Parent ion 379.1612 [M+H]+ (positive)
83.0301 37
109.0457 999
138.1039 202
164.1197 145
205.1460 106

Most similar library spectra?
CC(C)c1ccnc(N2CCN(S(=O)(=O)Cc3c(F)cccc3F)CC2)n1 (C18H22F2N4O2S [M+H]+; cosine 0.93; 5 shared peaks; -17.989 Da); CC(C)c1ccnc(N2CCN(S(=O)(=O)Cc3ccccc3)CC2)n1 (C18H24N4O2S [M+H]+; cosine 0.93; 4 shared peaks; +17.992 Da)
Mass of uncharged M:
378.1526
Which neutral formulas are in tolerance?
C17H30O5S2 (+1.2 ppm), C18H23FN4O2S (+3.6 ppm), C11H23F4N6O2P (-4.5 ppm), C15H27ClF4N2S (+5.2 ppm); 103 CHNOPSFCl formulas within 10 ppm
Empirical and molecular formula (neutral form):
C18H23FN4O2S
Can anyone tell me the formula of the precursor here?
C18H24FN4O2S+
Fragment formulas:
109.0457 C7H6F+
Functional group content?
sulfonamide; benzene ring; piperazine; pyrimidine; aryl fluoride
Inferred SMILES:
CC(C)c1ccnc(N2CCN(S(=O)(=O)Cc3ccccc3F)CC2)n1
Instrument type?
Bruker timsTOF Pro 2
Which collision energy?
40 eV
